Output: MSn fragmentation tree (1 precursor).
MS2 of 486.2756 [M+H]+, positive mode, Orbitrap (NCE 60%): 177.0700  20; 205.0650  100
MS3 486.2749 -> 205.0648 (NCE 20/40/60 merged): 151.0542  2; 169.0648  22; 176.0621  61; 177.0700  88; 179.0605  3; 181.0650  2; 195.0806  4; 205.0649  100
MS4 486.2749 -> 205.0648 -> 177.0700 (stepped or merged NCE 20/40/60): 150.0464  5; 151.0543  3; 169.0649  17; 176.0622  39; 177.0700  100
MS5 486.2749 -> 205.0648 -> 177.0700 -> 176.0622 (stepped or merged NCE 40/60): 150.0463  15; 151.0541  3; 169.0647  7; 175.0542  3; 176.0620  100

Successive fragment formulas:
C30H36N3O3+ -(C15H27N3O2)-> C15H9O+ -(CO)-> C14H9+ -(H)-> C14H8+
From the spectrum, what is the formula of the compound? C30H35N3O3. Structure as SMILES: O=C(c1c2ccccc2cc2ccccc12)N1CCC(N2CCCC(C(=O)N3CCOCC3)C2)CC1.
